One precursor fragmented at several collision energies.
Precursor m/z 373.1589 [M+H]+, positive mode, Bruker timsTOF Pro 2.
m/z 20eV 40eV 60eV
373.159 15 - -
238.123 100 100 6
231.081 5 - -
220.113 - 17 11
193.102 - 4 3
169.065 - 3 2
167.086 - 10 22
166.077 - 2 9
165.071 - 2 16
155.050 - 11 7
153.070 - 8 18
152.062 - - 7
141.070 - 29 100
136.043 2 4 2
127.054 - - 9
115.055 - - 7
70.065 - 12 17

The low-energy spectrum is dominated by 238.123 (C16H16NO+), the high-energy spectrum by 141.070 (C11H9+).
formula	C20H24N2O3S
smiles	O=S1(=O)CCC(NC(=O)N2CCCC2Cc2cccc3ccccc23)C1
